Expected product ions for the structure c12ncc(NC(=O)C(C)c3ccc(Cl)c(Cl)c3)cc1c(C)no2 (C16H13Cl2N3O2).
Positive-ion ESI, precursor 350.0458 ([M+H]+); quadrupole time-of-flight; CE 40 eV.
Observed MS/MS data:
- strong (above 30% of base peak): 150.067, 172.992, 176.046
- medium (5-30%): 81.046, 95.061, 102.047, 109.040, 122.072, 137.016, 149.059, 350.046
- weak (below 5%): 93.045, 121.064, 135.019, 148.052, 151.051
Collision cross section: 184.9
